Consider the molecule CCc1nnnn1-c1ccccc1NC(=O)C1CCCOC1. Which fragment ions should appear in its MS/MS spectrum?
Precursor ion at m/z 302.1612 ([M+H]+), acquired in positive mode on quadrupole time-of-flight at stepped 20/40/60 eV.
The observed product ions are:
[162.1034 1.00]; [190.1096 0.36]; [134.0720 0.22]; [133.0646 0.21];
[147.0815 0.08]; [92.0504 0.07]; [85.0657 0.07]; [107.0611 0.06];
[80.0504 0.04]; [146.0732 0.03]; [174.1031 0.03]; [113.0603 0.03]
